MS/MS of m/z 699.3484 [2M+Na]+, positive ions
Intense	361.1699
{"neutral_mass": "338.1806", "formula": "C18H24F2N2O2", "precursor_ion": "C36H48F4N4NaO4+", "instrument": "Bruker timsTOF Pro 2", "collision_energy": "20 eV", "ccs": "257.7"}
